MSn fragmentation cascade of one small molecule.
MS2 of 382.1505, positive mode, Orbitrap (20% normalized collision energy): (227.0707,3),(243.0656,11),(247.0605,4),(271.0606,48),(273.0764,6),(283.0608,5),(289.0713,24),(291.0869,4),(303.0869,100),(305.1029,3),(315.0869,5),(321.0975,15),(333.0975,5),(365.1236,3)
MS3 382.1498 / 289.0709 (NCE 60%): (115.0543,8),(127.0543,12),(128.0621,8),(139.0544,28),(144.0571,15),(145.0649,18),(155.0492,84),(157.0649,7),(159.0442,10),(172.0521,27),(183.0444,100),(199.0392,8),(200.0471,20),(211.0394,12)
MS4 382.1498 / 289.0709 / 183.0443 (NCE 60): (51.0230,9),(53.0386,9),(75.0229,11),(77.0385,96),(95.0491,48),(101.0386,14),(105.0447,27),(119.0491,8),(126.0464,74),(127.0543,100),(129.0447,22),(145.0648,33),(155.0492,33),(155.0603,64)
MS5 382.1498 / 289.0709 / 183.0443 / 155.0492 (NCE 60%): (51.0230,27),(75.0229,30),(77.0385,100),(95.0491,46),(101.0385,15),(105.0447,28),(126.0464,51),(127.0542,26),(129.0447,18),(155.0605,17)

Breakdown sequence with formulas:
C18H24NO8+, minus C3H11NO2 gives C15H13O6+, minus C3H6O4 gives C12H7O2+, minus CO gives C11H7O+
- Adduct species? [M+NH4]+
- Neutral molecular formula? C18H20O8
- Candidate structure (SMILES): COC(=O)CC1CC2(C(=O)c3c(O)cccc3C2(O)C(=O)OC)C(C)O1
